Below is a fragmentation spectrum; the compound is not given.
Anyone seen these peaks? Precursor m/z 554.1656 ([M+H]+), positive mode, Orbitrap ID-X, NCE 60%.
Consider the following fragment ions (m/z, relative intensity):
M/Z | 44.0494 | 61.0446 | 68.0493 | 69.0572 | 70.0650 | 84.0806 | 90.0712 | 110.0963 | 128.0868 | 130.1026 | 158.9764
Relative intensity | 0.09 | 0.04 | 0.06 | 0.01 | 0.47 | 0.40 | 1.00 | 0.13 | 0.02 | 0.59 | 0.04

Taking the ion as [M+H]+, the neutral mass is 554.1656 - 1.0073 = 553.1583 Da.
Accurate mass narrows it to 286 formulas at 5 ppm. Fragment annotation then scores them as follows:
C21H28Cl2F3N7O3 +0.1 ppm, 100%
C20H28F5NO11 +0.1 ppm, 100%
C18H25F2N7O11 +0.6 ppm, 100%
C31H30Cl2FNO3 -0.6 ppm, 100%
The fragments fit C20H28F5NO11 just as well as C31H30Cl2FNO3, but the true formula is C31H30Cl2FNO3 (-0.6 ppm, RDBE 16).
The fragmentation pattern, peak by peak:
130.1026 C7H13FN+, loss of C24H18Cl2O3
110.0963 C7H12N+, loss of C24H19Cl2FO3
90.0712 C4H9FN+, loss of C27H22Cl2O3
84.0806 C5H10N+, loss of C26H21Cl2FO3
70.0650 C4H8N+, loss of C27H23Cl2FO3; pyrrolinium (proline/pyrrolidine immonium)
Bond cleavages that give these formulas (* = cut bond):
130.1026 *C1CCN(CCCF)C1
110.0963 *CCCN1CCC(*)C1
84.0806 *CN1CCC(*)C1
70.0650 *C1CCN(*)C1
Assigned: Amcenestrant / C31H30Cl2FNO3 / O=C(O)c1ccc2c(c1)CCCC(c1ccc(Cl)cc1Cl)=C2c1ccc(OC2CCN(CCCF)C2)cc1
What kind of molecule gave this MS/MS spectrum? Linear diarylheptanoids
